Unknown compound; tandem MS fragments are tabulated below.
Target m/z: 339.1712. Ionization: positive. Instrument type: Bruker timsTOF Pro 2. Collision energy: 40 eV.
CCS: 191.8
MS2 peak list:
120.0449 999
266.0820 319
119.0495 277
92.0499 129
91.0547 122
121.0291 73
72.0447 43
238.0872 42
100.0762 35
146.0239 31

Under [M+H]+, neutral M equals 339.1712 - 1.0073 = 338.1639 Da.
10 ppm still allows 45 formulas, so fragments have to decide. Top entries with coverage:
C20H22N2O3 +2.6 ppm, 100%
C15H23ClN6O +5.1 ppm, 100%
C14H23N6O2P +5.7 ppm, 100%
Candidate C20H22N2O3 preferred (+2.6 ppm, RDBE 11); candidates such as C15H23ClN6O achieve the same coverage only with more heteroatom kinds.
Product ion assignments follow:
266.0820 C16H12NO3+, loss of diethylamine (C4H11N)
238.0872 C15H12NO2+, loss of C5H11NO
146.0239 C8H4NO2+, loss of C12H19NO
120.0449 C7H6NO+, loss of C13H17NO2
119.0495 C8H7O+, loss of C12H16N2O2
100.0762 C5H10NO+, loss of C15H13NO2
92.0499 C6H6N+, loss of C14H17NO3
91.0547 C7H7+, loss of C13H16N2O3; benzyl/tropylium
72.0447 C3H6NO+, loss of C17H17NO2
Likely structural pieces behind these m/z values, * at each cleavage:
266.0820 *C(=O)c1ccc(NC(=O)C2Cc3ccccc3O2)cc1
238.0872 *c1ccc(NC(=O)C2Cc3ccccc3O2)cc1
146.0239 *C(=O)Nc1ccc(C(*)=O)cc1
119.0495 *C1Cc2ccccc2O1
The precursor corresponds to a C20H22N2O3 species with structure C1c2ccccc2OC1C(=O)Nc1ccc(C(=O)N(CC)CC)cc1.
